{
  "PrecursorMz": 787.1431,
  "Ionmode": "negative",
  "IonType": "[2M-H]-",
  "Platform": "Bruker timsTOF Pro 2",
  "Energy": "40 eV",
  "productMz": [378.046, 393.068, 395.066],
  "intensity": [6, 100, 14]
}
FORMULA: C18H19ClN2O4S
